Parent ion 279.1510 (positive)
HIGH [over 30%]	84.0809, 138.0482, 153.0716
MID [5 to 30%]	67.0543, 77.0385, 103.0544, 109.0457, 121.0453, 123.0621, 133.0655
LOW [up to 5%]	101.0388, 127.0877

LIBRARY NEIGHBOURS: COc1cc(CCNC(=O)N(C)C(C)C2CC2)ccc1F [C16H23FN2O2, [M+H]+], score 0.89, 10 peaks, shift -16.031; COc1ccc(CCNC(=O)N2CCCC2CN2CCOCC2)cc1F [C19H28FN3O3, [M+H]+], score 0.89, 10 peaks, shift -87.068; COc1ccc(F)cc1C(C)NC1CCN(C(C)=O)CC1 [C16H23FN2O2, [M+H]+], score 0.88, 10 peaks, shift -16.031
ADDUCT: [M+H-CH3OH]+
FORMULA: C16H23FN2O3
FRAGMENTS: 153.0716 C9H10FO+, 138.0482 C8H7FO+, 121.0453 C8H6F+, 103.0544 C8H7+, 84.0809 C5H10N+
DIAGNOSTIC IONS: 109.0457 = fluorobenzyl, 77.0385 = phenyl
NAME: 1-[1-(4-fluoro-3-methoxyphenyl)ethyl]-3-[(1-methoxycyclobutyl)methyl]urea
SMILES: COc1cc(C(C)NC(=O)NCC2(OC)CCC2)ccc1F
INSTRUMENT: Bruker timsTOF Pro 2
COLLISION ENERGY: 40 eV
CCS: 165.3
